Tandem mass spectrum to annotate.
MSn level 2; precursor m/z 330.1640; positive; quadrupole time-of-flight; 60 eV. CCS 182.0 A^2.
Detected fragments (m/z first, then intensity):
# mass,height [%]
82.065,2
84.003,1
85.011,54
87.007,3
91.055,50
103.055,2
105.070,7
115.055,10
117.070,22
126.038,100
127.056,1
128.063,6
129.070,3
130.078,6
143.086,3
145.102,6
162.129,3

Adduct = [M+H]+
Formula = C18H23N3OS
Rdbe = 9
Groups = urea, benzene ring, pyrrolidine, thiazole
Smiles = Cc1nc(C(C)NC(=O)N2CCC(Cc3ccccc3)C2)cs1
